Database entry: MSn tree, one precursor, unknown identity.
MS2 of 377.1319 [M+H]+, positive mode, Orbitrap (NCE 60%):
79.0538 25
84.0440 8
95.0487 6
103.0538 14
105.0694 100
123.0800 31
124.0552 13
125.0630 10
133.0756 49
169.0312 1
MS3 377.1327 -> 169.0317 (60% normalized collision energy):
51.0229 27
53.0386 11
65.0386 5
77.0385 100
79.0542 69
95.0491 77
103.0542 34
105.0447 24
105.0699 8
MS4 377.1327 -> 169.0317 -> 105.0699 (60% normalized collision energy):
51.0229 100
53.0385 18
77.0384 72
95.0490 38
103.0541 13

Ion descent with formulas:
C19H22FN2O3S+ -(C11H13FN2O)-> C8H9O2S+ -(O2S)-> C8H9+
{"formula": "C19H21FN2O3S", "smiles": "Cc1ccc(S(=O)(=O)NCC2CC(=O)N(c3ccc(F)cc3)C2)cc1C"}
